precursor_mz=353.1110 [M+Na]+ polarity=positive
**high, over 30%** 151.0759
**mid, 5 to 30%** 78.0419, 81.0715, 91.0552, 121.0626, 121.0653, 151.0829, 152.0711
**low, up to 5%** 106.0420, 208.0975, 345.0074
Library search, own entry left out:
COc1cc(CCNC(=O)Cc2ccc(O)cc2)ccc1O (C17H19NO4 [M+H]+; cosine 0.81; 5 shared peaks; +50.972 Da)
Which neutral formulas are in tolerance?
C17H18N2O5 (+0.6 ppm), C8H20F2N8S2 (-0.8 ppm), C10H18N8O3S (-1.4 ppm), C12H27ClN2O2S2 (+4.6 ppm), C12H24FO7P (-7.8 ppm); 66 CHNOPSFCl formulas within 10 ppm
MolecularFormula:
C17H18N2O5
Molecular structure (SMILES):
COC(=O)c1ccc(C(=O)NCc2ccc(OC)cc2OC)nc1
MS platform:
Bruker timsTOF Pro 2
Energy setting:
40 eV
Collision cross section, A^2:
192.9
